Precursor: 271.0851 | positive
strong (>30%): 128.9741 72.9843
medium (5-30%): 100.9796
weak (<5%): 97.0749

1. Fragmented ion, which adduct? [M+H]+
2. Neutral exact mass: 270.0771
3. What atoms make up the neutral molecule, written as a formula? C12H15ClN2O3
4. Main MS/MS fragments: 128.9741 C5H2ClO2+, 100.9796 C4H2ClO+, 72.9843 C3H2Cl+
5. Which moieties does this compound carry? amide; piperidine; furan; aryl chloride
6. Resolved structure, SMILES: c1cc(Cl)oc1C(=O)N1CCC(CC(N)=O)CC1
7. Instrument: Bruker timsTOF Pro 2
8. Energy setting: 60 eV
9. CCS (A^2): 157.4
